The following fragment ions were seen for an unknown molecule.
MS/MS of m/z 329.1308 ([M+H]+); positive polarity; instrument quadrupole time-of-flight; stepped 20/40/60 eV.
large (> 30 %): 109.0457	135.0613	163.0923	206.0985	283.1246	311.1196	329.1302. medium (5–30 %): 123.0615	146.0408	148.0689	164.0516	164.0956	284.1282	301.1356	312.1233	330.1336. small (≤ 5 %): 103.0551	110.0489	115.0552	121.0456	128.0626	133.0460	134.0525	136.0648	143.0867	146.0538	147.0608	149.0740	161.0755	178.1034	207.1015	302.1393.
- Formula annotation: C18H17FN2O3
- Structural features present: carboxylic acid; amide; benzene ring; pyridine; pyrrolidine; aryl fluoride
- Can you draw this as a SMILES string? CC1CC(c2ccc(F)cc2)CN1C(=O)c1ccc(C(=O)O)nc1
